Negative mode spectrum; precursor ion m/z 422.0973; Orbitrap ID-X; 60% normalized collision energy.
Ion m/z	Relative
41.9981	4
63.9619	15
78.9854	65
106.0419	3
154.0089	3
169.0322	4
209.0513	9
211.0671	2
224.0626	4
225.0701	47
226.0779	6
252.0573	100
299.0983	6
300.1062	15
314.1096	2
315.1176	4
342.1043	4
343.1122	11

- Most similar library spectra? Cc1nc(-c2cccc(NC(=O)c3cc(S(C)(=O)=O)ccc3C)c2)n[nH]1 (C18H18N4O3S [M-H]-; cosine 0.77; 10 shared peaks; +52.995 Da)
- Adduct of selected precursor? [M-H]-
- Possible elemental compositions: C22H18FN3O3S (-1.7 ppm), C23H22NO3PS (-2.9 ppm), C17H21F4N3OS2 (-3.9 ppm), C19H20Cl2FN5O (+4.0 ppm); 111 CHNOPSFCl formulas within 5 ppm
- Molecular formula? C22H18FN3O3S
- Give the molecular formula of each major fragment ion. 343.1122 C21H14FN3O-, 226.0779 C13H9FN3-, 209.0513 C13H6FN2-, 78.9854 CH3O2S-, 63.9619 O2S-
- Which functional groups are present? amide; sulfone; benzene ring; imidazole; aryl fluoride
- Resolved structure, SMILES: c1(C(=O)Nc2ccc(-c3nc4c(F)cccc4[nH]3)cc2)cc(S(C)(=O)=O)ccc1C
- Can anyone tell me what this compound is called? N-[4-(4-fluoro-1H-1,3-benzodiazol-2-yl)phenyl]-5-methanesulfonyl-2-methylbenzamide
